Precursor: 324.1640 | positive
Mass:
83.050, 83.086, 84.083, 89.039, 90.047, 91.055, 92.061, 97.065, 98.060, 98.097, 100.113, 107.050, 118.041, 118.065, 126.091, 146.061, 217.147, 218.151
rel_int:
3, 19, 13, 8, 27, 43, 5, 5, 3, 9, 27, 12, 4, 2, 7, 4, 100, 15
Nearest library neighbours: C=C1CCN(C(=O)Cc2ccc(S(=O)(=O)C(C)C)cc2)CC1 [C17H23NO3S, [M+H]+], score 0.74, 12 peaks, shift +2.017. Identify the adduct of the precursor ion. [M+H]+. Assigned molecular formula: C17H25NO3S. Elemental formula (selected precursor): C17H26NO3S+. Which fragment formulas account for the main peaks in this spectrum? 217.147 C14H19NO+, 100.113 C6H14N+, 91.055 C7H7+, 90.047 C7H6+, 83.086 C6H11+. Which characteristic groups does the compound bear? amide, sulfone, benzene ring, pyrrolidine. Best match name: 1-(3,3-dimethylpyrrolidin-1-yl)-2-[4-(propane-2-sulfonyl)phenyl]ethan-1-one. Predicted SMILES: CC(C)S(=O)(=O)c1ccc(CC(=O)N2CCC(C)(C)C2)cc1. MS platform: Bruker timsTOF Pro 2. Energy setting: 60 eV. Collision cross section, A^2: 185.4.
